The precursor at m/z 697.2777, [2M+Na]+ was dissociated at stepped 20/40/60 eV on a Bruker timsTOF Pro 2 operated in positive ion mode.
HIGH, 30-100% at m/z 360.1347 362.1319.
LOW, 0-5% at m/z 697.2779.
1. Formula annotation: C18H24ClNO3
